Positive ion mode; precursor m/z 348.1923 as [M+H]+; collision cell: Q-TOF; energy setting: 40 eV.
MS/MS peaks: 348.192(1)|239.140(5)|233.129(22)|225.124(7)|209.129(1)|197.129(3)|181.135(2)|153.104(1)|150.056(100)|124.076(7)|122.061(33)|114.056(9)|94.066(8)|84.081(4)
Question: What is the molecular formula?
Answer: C18H25N3O4
Question: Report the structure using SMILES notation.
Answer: Cc1nc(C2CC2)oc1C(=O)N1CCCCC1C(=O)N1CCOCC1
